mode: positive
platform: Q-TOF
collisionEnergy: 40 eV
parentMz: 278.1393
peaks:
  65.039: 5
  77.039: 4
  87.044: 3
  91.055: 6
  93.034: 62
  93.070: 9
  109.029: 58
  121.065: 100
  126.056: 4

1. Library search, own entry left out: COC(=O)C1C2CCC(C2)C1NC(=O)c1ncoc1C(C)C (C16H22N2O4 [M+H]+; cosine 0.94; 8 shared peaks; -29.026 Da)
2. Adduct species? [M+H]+
3. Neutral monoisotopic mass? 277.1314
4. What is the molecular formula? C15H19NO4
5. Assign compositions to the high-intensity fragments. 121.065 C8H9O+, 109.029 C6H5O2+, 93.070 C7H9+, 93.034 C6H5O+, 91.055 C7H7+
6. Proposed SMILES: COC(=O)C1C2CCC(C2)C1NC(=O)c1ccc(C)o1
7. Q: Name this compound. methyl 3-(5-methylfuran-2-amido)bicyclo[2.2.1]heptane-2-carboxylate
